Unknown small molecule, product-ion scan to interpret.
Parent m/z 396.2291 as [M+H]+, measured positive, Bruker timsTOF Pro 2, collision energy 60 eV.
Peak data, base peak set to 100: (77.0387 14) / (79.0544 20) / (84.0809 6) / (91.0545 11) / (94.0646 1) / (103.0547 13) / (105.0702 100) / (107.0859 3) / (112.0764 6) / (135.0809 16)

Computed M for [M+H]+: 396.2291 - 1.0073 = 395.2218
Candidates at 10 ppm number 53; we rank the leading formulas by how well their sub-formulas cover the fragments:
C16H26FN9O2 +6.3 ppm, 100%
C18H27F2N7O -6.8 ppm, 100%
C20H30FN3O4 -0.5 ppm, 99%
C23H29N3O3 +2.4 ppm, 99%
Candidate C23H29N3O3 preferred (+2.4 ppm, RDBE 11); candidates such as C16H26FN9O2 achieve the same coverage only with more heteroatom kinds.
Can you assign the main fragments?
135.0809 C9H11O+, loss of C14H19N3O2
105.0702 C8H9+, loss of C15H21N3O3
103.0547 C8H7+, loss of C15H23N3O3
79.0544 C6H7+, loss of C17H23N3O3
77.0387 C6H5+, loss of C17H25N3O3; phenyl
Candidate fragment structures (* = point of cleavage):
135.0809 *Cc1ccc(C)cc1OC
105.0702 *Cc1ccc(C)cc1*
103.0547 *Cc1ccc(C)cc1*
79.0544 *c1ccccc1
Structure: COc1cc(C)ccc1CNC(=O)N1CCC(C(=O)NCc2ccccc2)CC1 (C23H29N3O3).
